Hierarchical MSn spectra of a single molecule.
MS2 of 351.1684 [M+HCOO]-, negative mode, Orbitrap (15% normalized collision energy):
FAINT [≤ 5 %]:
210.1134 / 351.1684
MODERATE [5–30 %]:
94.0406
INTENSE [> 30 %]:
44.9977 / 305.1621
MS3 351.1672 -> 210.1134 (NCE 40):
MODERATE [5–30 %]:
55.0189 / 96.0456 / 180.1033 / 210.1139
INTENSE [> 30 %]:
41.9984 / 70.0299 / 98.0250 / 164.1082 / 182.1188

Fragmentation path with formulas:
C16H23N4O5- -(C5H7N3O2)-> C11H16NO3-
Candidate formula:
C15H22N4O3
Connectivity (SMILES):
C1(NC(=O)C2CC(=O)N(c3cn[nH]c3)C2)CCC(CO)CC1
